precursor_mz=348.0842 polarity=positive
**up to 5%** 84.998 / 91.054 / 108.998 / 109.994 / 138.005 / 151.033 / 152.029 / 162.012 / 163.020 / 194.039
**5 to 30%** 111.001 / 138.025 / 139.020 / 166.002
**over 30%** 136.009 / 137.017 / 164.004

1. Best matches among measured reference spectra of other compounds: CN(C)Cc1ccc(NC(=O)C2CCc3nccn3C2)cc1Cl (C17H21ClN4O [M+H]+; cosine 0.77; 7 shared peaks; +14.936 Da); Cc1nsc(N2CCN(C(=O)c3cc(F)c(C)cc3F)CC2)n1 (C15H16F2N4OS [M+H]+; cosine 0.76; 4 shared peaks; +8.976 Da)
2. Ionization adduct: [M+H]+
3. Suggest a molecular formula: C16H17N3O2S2
4. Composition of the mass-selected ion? C16H18N3O2S2+
5. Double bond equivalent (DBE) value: 10
6. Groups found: amide; benzene ring; imidazole; thiazole
7. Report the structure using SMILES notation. O=C(Cc1cn2ccsc2n1)NCCS(=O)Cc1ccccc1
8. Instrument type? Bruker timsTOF Pro 2
9. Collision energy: 60 eV
10. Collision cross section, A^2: 176.1
